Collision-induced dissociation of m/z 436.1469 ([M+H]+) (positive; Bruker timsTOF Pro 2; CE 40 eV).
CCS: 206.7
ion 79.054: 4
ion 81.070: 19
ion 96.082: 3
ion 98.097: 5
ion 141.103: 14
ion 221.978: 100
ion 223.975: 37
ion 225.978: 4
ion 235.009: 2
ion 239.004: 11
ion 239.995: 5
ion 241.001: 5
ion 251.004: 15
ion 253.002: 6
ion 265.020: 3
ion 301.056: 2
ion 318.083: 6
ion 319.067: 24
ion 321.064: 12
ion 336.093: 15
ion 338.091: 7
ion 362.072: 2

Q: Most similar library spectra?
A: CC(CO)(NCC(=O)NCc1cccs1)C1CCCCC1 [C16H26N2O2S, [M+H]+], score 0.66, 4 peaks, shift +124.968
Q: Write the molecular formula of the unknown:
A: C21H26ClN3O3S
Q: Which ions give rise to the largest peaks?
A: 336.093 C16H19ClN3OS+; 319.067 C16H16ClN2OS+; 318.083 C16H17ClN3S+; 251.004 C11H8ClN2OS+; 239.004 C10H8ClN2OS+; 221.978 C10H5ClNOS+; 141.103 C7H13N2O+; 81.070 C6H9+
Q: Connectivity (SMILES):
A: O(C(=O)NCC1CC(C)N(C(=O)c2csc(-c3ccc(Cl)cc3)n2)C1)C(C)(C)C
Q: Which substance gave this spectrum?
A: tert-butyl N-({1-[2-(4-chlorophenyl)-1,3-thiazole-4-carbonyl]-5-methylpyrrolidin-3-yl}methyl)carbamate
